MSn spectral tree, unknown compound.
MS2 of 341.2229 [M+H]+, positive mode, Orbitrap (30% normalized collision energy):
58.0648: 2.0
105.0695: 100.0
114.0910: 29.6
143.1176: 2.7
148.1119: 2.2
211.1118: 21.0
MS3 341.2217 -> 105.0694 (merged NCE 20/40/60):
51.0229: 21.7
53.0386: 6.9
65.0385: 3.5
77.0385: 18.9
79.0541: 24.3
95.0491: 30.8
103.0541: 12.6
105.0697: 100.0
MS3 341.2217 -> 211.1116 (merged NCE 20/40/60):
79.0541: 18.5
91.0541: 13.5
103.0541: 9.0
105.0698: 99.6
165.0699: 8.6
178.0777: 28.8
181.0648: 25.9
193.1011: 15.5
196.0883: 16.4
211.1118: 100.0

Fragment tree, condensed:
C21H29N2O2+ -(C13H20N2O2)-> C8H9+
C21H29N2O2+ -(C6H14N2O)-> C15H15O+
1. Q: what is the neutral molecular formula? C21H28N2O2
2. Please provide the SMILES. Cc1ccc(COc2ccccc2CNCCN2CCOCC2)cc1
